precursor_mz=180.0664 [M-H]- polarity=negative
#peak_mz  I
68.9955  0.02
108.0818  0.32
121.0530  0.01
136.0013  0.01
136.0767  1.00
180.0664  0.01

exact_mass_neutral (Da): 181.0739. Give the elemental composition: C9H11NO3. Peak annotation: 136.0767 C8H10NO-; 108.0818 C7H10N-. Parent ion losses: CO2 (carbon dioxide) to 136.0767. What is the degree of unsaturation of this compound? 5. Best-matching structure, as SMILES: [nH]1c(C(C)C)cc(C(=O)O)cc1=O. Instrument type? Orbitrap ID-X. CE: NCE 30%.
